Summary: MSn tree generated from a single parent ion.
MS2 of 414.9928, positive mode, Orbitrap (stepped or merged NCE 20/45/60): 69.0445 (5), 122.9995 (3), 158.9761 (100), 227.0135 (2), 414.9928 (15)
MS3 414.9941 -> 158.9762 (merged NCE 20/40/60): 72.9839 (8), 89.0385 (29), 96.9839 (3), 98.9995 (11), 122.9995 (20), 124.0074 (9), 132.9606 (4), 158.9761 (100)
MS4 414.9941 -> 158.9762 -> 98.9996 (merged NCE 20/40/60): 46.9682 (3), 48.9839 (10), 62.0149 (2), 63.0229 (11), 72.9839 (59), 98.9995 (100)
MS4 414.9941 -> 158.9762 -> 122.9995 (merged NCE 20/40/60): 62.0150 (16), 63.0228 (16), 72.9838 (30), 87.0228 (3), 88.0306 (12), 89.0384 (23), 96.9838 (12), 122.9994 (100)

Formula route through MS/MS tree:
C18H15Cl4N2O+ -(C11H10Cl2N2O)-> C7H5Cl2+ -(C2HCl)-> C5H4Cl+
C18H15Cl4N2O+ -(C11H10Cl2N2O)-> C7H5Cl2+ -(ClH)-> C7H4Cl+
PRECURSOR_TYPE:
[M+H]+
Which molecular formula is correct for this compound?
C18H14Cl4N2O
Candidate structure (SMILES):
Clc1ccc(COC(Cn2ccnc2)c2ccc(Cl)cc2Cl)c(Cl)c1
Which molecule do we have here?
Miconazole
